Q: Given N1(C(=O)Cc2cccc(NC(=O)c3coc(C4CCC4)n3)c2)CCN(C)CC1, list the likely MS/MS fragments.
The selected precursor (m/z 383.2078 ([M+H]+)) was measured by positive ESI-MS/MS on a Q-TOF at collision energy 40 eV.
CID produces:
strong (>30%): 101.108
medium (5-30%): 99.092 146.060 150.055 174.055 227.082 255.113 312.135 340.166
weak (<5%): 283.109
